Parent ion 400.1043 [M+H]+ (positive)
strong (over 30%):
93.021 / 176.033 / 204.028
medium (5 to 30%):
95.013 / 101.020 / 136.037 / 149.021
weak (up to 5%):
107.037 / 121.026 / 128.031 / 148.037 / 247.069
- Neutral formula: C18H17ClF3N3O2
- Propose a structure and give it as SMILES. O=C(c1ccc(OCC(F)(F)F)nc1)N1CCNCC1c1cccc(Cl)c1
- Instrument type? Bruker timsTOF Pro 2
- Energy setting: 60 eV
- Collision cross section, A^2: 200.1
